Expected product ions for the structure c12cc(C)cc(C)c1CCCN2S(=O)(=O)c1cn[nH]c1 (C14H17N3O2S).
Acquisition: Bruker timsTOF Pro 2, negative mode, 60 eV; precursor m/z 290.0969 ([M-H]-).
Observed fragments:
M, 5-30%	129.984 [C3H2N2O2S-]
S, 30-100%	66.022 [C3H2N2-],82.017
Ion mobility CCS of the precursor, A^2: 166.4
